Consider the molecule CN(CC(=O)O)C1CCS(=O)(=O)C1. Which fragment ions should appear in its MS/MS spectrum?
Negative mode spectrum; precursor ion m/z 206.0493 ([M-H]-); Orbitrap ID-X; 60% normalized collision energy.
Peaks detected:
strong (>30%): 63.9619 88.0399
medium (5-30%): 69.0341 78.9854
weak (<5%): 64.9698 90.9855
